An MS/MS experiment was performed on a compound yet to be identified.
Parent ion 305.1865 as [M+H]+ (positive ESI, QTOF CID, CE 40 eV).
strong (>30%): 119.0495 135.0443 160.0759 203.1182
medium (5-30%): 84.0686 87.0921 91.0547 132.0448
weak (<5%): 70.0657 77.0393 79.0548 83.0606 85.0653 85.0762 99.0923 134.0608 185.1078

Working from [M+H]+: M = 305.1865 - 1.0073 = 304.1792 Da.
Got 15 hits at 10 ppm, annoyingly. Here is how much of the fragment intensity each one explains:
C17H24N2O3 +1.7 ppm, 100%
C12H25ClN6O +4.6 ppm, 32%
C11H25N6O2P +5.1 ppm, 31%
C15H21FN6 -6.4 ppm, 17%
C10H21FN8O2 +6.8 ppm, 31%
C17H24N2O3 is favoured by the fragmentation data (+1.7 ppm; RDBE 7).
Main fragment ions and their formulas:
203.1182 C12H15N2O+, loss of C5H10O2
160.0759 C10H10NO+, loss of C7H15NO2
135.0443 C8H7O2+, loss of C9H18N2O
132.0448 C8H6NO+, loss of C9H19NO2
119.0495 C8H7O+, loss of C9H18N2O2
91.0547 C7H7+, loss of C10H18N2O3; benzyl/tropylium
87.0921 C4H11N2+, loss of C13H14O3
84.0686 C4H8N2+, loss of C13H17O3
79.0548 C6H7+, loss of C11H18N2O3
Conclusion: 1-{2-[(oxan-4-yloxy)methyl]benzoyl}piperazine, C17H24N2O3, O=C(c1ccccc1COC1CCOCC1)N1CCNCC1.
